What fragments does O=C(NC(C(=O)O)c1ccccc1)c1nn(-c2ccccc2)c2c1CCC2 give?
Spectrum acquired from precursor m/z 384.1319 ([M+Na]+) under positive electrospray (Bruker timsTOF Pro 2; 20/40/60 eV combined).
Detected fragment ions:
162.0348 (75), 250.0950 (403, C13H13N3NaO+), 251.0797 (317), 340.1460 (41, C20H19N3NaO+), 384.1334 (999, C21H19N3NaO3+)
